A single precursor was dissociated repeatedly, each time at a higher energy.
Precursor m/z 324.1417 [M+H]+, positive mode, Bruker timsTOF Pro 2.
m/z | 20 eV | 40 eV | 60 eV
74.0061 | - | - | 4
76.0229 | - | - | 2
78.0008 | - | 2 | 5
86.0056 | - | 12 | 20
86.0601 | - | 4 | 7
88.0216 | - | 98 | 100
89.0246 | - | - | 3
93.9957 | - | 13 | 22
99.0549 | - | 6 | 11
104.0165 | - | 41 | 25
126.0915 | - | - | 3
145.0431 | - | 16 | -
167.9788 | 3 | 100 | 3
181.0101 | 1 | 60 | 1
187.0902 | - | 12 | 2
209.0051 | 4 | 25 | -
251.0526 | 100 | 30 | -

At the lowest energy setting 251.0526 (C8H15N2O3S2+) is the base peak; at the highest, 88.0216 (C3H6NS+) is.
fragments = 251.0526 C8H15N2O3S2+, 209.0051 C5H9N2O3S2+, 187.0902 C8H15N2OS+, 181.0101 C4H9N2O2S2+, 145.0431 C5H9N2OS+, 104.0165 C3H6NOS+, 93.9957 CH4NO2S+, 88.0216 C3H6NS+
formula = C12H25N3O3S2
smiles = CC(C)N(C)C(=O)C1CSCN1S(=O)(=O)N(C)C(C)C
name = N-methyl-3-[methyl(propan-2-yl)sulfamoyl]-N-(propan-2-yl)-1,3-thiazolidine-4-carboxamide
